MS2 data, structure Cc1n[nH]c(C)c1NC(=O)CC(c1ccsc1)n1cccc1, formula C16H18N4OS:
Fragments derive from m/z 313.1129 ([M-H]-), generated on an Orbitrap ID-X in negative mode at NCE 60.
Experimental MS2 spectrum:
DOMINANT, over 30%: 66.0343
INTERMEDIATE, 5 to 30%: 109.0110; 136.0508
